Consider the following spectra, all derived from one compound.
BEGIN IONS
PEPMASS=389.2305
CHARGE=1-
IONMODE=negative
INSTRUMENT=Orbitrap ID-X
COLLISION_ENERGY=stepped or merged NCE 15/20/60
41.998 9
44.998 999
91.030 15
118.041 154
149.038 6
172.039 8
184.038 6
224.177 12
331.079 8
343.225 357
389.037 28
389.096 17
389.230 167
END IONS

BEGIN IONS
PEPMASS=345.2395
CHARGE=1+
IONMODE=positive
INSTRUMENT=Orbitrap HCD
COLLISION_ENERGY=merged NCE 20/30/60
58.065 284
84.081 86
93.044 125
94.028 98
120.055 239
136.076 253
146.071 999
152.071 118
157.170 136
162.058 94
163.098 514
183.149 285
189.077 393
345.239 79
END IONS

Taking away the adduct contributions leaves 344.2323 from 389.2305 as [M+HCOO]-; 344.2322 from 345.2395 as [M+H]+.
1. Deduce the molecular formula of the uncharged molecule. C18H28N6O
2. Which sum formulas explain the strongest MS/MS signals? from the [M+HCOO]- precursor, 343.225 C18H27N6O-; 118.041 C6H4N3-
3. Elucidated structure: CC(NC(=O)NC1CC(C)(C)NC(C)(C)C1)c1nnc2ccccn12
